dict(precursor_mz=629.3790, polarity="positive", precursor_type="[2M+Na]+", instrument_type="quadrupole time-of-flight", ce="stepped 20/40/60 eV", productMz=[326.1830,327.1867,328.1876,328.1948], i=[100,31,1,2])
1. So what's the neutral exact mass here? 303.1947
2. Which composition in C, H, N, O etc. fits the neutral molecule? C17H25N3O2
3. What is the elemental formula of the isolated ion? C34H50N6NaO4+
